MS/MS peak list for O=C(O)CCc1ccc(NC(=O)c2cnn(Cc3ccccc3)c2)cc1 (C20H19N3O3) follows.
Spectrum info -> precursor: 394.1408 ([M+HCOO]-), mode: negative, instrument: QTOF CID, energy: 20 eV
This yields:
163.049 0.166
235.087 0.159
237.103 0.067
255.150 0.160
290.129 0.068 C18H16N3O-
322.117 0.357
330.142 0.794
350.149 1.000 C20H20N3O3-
